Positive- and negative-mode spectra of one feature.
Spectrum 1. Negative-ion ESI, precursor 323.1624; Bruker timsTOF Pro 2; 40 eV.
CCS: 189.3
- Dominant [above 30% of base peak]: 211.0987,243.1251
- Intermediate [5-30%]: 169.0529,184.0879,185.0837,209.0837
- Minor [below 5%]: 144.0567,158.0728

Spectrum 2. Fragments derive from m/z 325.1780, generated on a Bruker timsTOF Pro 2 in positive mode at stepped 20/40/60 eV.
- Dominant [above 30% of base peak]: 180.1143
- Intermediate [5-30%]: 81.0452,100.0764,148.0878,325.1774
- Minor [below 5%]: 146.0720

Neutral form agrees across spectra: 324.1697 from 323.1624 as [M-H]-, 324.1707 from 325.1780 as [M+H]+.
{"formula": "C17H20N6O", "fragments": "from the [M+H]+ precursor, 180.1143 C9H14N3O+; 148.0878 C8H10N3+; 146.0720 C8H8N3+; 100.0764 C5H10NO+; 81.0452 C4H5N2+", "smiles": "COC1CC(c2nc(-c3cccnc3)c[nH]2)N(Cc2ccn[nH]2)C1", "name": "3-{2-[(2S,4R)-4-methoxy-1-[(1H-pyrazol-5-yl)methyl]pyrrolidin-2-yl]-1H-imidazol-4-yl}pyridine"}
